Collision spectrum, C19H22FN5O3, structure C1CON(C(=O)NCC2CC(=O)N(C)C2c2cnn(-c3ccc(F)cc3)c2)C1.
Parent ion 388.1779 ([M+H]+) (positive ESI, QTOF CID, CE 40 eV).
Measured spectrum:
# MZ;height
110.0606;0.240
201.0830;0.511
213.0832;1.000
215.0988;0.735
241.0780;0.974
260.1200;0.488
272.1204;0.666
315.1265;0.393
CCS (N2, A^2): 198.2
